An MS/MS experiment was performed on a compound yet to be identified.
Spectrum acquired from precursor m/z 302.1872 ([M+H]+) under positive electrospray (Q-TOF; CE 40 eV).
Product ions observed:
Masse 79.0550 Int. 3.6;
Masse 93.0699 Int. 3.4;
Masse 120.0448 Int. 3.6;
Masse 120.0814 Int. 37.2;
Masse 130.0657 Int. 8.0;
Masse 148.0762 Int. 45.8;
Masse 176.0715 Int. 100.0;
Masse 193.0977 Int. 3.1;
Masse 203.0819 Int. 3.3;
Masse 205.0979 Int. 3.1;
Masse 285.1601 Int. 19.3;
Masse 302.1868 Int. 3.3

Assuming [M+H]+, what neutral mass results? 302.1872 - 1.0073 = 301.1799 Da.
Formula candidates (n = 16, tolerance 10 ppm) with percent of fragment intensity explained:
C8H25FN7O2P +2.6 ppm, 78%
C17H23N3O2 +3.0 ppm, 100%
C12H24ClN7 +5.8 ppm, 97%
Formula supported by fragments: C17H23N3O2, +3.0 ppm, RDBE 8.
Fragment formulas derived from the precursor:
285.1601 C17H21N2O2+, loss of ammonia (H3N)
203.0819 C11H11N2O2+, loss of C6H13N
176.0715 C10H10NO2+, loss of C7H14N2
148.0762 C9H10NO+, loss of C8H14N2O
130.0657 C9H8N+, loss of C8H16N2O2
120.0814 C8H10N+, loss of C9H14N2O2
120.0448 C7H6NO+, loss of C10H18N2O
93.0699 C7H9+, loss of C10H15N3O2
79.0550 C6H7+, loss of C11H17N3O2
Hence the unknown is NC12CCCC1CN(C(=O)c1cc(=O)[nH]c3c1CCCC3)C2, corresponding to C17H23N3O2.
